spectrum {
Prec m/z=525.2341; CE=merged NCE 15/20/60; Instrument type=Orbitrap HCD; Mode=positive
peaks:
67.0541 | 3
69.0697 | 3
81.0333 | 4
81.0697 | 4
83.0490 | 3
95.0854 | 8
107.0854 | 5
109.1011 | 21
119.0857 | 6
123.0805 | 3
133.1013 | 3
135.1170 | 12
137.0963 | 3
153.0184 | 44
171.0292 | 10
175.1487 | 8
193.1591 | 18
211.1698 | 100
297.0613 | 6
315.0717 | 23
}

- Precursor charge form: [M+H]+
- Possible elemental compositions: C26H36O11 (+2.0 ppm), C29H42Cl2O2S (-2.7 ppm), C21H36F4O10 (+4.5 ppm), C25H43ClFO4PS (-4.6 ppm); 184 CHNOPSFCl formulas within 5 ppm
- Which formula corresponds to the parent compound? C26H36O11
- Output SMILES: CC1=CC(=O)CC(C)(C)C1CCC(C)OC1OC(COC(=O)c2cc(O)c(O)c(O)c2)C(O)C(O)C1O
